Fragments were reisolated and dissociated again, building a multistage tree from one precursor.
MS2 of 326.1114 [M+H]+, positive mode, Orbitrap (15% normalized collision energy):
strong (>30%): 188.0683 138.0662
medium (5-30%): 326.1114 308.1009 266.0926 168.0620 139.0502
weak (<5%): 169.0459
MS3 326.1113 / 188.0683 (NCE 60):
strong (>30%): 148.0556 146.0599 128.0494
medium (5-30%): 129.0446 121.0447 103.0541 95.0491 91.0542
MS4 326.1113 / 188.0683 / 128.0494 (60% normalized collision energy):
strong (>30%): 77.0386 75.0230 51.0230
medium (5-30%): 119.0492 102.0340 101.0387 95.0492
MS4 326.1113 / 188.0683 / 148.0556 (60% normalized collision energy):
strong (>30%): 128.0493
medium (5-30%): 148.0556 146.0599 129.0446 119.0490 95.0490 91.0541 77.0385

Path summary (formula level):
C15H15F3N3O2+, minus C6H6N2O2 gives C9H9F3N+, minus F3H3 gives C9H6N+
C15H15F3N3O2+, minus C6H6N2O2 gives C9H9F3N+, minus F2H2 gives C9H7FN+
Question: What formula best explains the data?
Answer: C15H14F3N3O2
Question: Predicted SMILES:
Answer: Cc1cnc(C(=O)NC(CO)c2ccccc2C(F)(F)F)cn1
